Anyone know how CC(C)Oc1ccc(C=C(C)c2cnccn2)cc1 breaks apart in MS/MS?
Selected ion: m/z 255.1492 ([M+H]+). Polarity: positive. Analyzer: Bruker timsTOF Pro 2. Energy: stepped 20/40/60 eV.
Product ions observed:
big peaks, 30-100% at m/z 196.091, 213.103, 255.150.
mid-size peaks, 5-30% at m/z 115.055, 119.061, 184.067, 195.092, 198.079, 211.087, 212.095.
